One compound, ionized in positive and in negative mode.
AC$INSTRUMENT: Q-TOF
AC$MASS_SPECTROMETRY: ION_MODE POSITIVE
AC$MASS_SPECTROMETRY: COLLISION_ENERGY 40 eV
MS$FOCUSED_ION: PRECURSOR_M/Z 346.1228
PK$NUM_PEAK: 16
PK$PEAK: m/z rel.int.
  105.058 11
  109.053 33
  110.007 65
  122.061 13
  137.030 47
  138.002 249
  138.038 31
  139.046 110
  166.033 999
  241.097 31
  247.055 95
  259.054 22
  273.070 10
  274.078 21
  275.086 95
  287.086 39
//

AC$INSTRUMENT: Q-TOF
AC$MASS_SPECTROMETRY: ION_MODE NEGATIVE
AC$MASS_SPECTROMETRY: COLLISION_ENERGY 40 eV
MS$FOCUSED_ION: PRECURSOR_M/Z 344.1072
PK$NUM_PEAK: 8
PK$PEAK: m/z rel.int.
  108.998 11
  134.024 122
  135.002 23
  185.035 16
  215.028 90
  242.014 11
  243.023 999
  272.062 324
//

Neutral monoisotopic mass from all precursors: 345.1155 from 346.1228 as [M+H]+; 345.1145 from 344.1072 as [M-H]-.
Empirical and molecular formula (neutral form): C17H19N3O3S
Main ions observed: from the [M+H]+ precursor, 275.086 C14H15N2O2S+; 247.055 C12H11N2O2S+; 166.033 C8H8NOS+; 139.046 C7H9NS+; 138.002 C6H4NOS+
Compound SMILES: CCSc1ccc(C(=O)Nc2ccc(OCC(=O)NC)cc2)cn1
